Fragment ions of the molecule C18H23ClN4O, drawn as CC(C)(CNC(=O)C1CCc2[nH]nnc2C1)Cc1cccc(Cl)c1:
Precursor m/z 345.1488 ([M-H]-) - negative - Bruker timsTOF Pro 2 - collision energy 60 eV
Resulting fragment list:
84.0456 240
92.0508 322
93.0445 53
94.0408 395
94.0661 107
98.0615 59
120.0564 999
121.0528 59
125.0162 120
137.0717 64
137.0754 65
165.0781 155
